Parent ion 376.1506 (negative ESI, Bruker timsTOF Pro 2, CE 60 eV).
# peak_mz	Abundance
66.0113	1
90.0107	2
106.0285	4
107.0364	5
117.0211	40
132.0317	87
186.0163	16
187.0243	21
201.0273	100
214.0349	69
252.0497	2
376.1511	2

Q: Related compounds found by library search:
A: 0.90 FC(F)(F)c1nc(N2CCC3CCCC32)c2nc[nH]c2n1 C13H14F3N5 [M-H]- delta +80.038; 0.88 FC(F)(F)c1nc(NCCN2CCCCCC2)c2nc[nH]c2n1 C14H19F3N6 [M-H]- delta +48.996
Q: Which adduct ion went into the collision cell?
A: [M-H]-
Q: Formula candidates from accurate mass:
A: C17H18F3N7 (+0.8 ppm), C14H25ClFN7S (+3.7 ppm), C12H29Cl2N5O4 (-4.7 ppm), C12H24F4N5O2P (-6.6 ppm); 92 CHNOPSFCl formulas within 10 ppm
Q: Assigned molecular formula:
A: C17H18F3N7
Q: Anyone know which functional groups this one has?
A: pyridine; piperidine; imidazole; pyrimidine; trifluoromethyl
Q: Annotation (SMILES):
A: FC(F)(F)c1nc(NCC2CCN(c3ccncc3)CC2)c2nc[nH]c2n1
